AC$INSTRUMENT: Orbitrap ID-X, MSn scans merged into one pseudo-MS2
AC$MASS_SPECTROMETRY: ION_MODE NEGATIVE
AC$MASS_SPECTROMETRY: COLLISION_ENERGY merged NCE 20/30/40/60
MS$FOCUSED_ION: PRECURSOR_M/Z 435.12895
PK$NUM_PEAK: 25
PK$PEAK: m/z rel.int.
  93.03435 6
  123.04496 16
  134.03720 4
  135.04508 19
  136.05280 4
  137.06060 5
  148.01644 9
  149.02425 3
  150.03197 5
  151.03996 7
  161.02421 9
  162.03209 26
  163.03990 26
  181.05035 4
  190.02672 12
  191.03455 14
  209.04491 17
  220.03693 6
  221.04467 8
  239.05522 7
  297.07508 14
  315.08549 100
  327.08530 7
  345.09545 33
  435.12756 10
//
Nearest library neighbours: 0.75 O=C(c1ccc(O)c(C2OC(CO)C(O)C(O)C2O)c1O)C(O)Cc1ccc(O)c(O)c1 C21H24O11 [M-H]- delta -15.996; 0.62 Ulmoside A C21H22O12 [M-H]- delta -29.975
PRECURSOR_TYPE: [M-H]-
Possible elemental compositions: C21H24O10 (-1.7 ppm), C16H18F2N10OS (+1.9 ppm), C17H35Cl2O4PS (-1.9 ppm), C14H29O13P (+3.8 ppm); 135 CHNOPSFCl formulas within 5 ppm
Elemental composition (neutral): C21H24O10
Is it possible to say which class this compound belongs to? Chalcones and dihydrochalcones
NP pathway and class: Shikimates and Phenylpropanoids > Flavonoids > Chalcones
SMILES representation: OCC1OC(c2c(O)ccc(C(=O)C(O)Cc3ccc(O)cc3)c2O)C(O)C(O)C1O
Q: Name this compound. Coatlin A
Organisms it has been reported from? Pterocarpus marsupium, Crotalaria trichotoma
